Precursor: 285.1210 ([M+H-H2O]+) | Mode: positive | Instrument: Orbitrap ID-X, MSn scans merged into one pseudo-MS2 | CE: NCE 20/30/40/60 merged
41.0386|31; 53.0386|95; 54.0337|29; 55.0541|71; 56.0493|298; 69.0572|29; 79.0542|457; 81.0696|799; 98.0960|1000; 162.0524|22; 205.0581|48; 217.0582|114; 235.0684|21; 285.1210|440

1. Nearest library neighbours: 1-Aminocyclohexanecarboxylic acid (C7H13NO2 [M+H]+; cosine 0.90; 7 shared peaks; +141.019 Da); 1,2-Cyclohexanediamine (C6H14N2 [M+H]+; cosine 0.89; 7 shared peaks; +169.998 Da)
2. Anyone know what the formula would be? C14H17F3N2O2
3. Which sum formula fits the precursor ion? C14H16F3N2O+
4. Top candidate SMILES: O=C(NCCC(O)C1CC1)Nc1cccc(C(F)(F)F)c1
